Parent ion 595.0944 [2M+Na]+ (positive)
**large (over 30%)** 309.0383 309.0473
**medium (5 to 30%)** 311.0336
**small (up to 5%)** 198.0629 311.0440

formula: C13H10N4O2S
rdbe: 11
instrument: Bruker timsTOF Pro 2
collision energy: 20/40/60 eV combined
ccs: 211.9
